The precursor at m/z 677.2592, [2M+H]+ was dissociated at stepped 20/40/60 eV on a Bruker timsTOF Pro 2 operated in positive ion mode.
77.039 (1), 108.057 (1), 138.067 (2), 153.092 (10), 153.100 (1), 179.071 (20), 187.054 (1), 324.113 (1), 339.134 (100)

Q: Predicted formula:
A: C19H18N2O4
Q: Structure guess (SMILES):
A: COc1cc(C(=O)Nc2ccc(-c3cnco3)cc2)cc(OC)c1C
